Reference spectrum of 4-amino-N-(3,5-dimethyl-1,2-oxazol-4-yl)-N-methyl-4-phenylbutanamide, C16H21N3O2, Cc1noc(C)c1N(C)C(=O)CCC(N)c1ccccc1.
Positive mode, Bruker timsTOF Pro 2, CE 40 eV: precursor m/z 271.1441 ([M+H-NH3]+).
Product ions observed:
86.0600 14 C4H8NO+
91.0543 22 C7H7+
115.0546 32 C9H7+
117.0703 100 C9H9+
188.1075 4
